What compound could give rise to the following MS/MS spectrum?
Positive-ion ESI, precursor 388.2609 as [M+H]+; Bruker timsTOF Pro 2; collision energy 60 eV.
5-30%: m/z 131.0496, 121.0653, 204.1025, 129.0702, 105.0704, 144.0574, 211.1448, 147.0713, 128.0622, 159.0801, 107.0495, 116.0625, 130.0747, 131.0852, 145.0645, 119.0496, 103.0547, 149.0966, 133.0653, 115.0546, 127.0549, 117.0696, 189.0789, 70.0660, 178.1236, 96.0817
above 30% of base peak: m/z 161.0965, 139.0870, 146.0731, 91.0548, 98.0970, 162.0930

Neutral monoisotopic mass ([M+H]+): 388.2609 - 1.0073 = 387.2536 Da
Candidates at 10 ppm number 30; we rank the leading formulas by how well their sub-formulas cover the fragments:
C22H33N3O3 +3.7 ppm, 97%
C17H31F2N7O -5.7 ppm, 86%
C16H34N7O2P +6.4 ppm, 86%
Assigned: C22H33N3O3; ppm error +3.7; rings + double bonds 8.
Assigned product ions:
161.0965 C11H13O+, loss of C11H21N3O2
146.0731 C8H8N3+, loss of C14H26O3
139.0870 C7H11N2O+, loss of C15H23NO2
98.0970 C6H12N+, loss of C16H22N2O3
91.0548 C7H7+, loss of C15H27N3O3; benzyl/tropylium
Which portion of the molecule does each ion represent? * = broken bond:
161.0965 *CCc1cccc(OC)c1CC*
139.0870 *CN1CCC(NC(*)=O)CC1
98.0970 *CN1CCC(*)CC1
The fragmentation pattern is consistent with COc1cccc2c1CCN(C(=O)NC1CCN(CC3CCOC3)CC1)CC2, formula C22H33N3O3.
Because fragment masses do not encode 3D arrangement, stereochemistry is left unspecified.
